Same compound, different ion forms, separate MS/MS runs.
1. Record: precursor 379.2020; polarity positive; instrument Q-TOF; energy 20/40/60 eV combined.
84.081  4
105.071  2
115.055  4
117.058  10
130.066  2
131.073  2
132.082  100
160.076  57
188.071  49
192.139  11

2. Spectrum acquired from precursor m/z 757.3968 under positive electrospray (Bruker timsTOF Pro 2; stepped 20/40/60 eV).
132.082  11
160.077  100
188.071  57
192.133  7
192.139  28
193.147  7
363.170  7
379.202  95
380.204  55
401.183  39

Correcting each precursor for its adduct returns 378.1947 from 379.2020 as [M+H]+, 378.1948 from 757.3968 as [2M+H]+.
FORMULA	C23H26N2O3
FRAGMENTS	from the [2M+H]+ precursor, 379.202 C23H27N2O3+; 192.139 C12H18NO+; 188.071 C11H10NO2+; 160.077 C10H10NO+; 132.082 C9H10N+
SMILES	Cc1ccc(OC2CCN(C(=O)CN3C(=O)CCc4ccccc43)CC2)cc1
NAME	1-{2-[4-(4-methylphenoxy)piperidin-1-yl]-2-oxoethyl}-1,2,3,4-tetrahydroquinolin-2-one
